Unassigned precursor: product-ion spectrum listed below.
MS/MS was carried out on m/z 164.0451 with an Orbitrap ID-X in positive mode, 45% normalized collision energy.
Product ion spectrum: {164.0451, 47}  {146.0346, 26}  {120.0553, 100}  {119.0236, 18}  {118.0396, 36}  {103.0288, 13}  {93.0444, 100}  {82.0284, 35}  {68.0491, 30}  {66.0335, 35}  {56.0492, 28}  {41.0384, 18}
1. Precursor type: [M+H]+
2. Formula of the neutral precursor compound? C7H5N3O2
3. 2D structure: O=C(O)c1ccc2cncnn12
4. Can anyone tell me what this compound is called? pyrrolo[2,1-f][1,2,4]triazine-7-carboxylic acid
